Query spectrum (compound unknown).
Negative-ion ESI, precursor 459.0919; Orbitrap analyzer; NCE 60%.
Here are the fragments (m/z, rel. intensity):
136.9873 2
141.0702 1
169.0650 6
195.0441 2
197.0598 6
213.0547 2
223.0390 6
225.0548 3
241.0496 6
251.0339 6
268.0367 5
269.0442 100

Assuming [M-H]-, what neutral mass results? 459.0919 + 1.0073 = 460.0992 Da.
My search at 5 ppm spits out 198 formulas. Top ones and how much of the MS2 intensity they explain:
C23H21FO7S -0.1 ppm, 100%
C19H12N10O5 -0.1 ppm, 100%
C11H13F5N10O5 +0.3 ppm, 100%
C22H20O11 -3.0 ppm, 100%
Equal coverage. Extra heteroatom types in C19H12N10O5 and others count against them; C22H20O11 stands (-3.0 ppm, RDBE 13).
MS2 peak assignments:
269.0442 C15H9O5-, loss of C7H10O6
268.0367 C15H8O5-, loss of C7H11O6
251.0339 C15H7O4-, loss of C7H12O7
241.0496 C14H9O4-, loss of C8H10O7
223.0390 C14H7O3-, loss of C8H12O8
Metabolite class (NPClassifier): Shikimates and Phenylpropanoids; Flavonoids; Flavones
Which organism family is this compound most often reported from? Lamiaceae
Compound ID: Baicalin methyl ester; molecular formula C22H20O11; SMILES COC(=O)C1OC(Oc2cc3oc(-c4ccccc4)cc(=O)c3c(O)c2O)C(O)C(O)C1O
